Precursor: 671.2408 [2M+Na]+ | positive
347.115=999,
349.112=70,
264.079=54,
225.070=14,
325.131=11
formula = C14H20N4O3S
smiles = NS(=O)(=O)c1ccccc1N1CCN(C(=O)NC2CC2)CC1
instrument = Bruker timsTOF Pro 2
collision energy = stepped 20/40/60 eV
ccs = 241.9
